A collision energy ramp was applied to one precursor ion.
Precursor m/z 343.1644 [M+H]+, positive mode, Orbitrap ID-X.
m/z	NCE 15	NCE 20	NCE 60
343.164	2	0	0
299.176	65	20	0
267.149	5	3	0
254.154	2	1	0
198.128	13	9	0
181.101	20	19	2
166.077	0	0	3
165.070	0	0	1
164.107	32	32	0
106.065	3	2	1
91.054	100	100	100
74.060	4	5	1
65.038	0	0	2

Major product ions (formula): 299.176 C18H23N2O2+, 164.107 C10H14NO+, 91.054 C7H7+
What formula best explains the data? C19H22N2O4
Tentative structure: COCC(NC(=O)OCc1ccccc1)C(=O)NCc1ccccc1
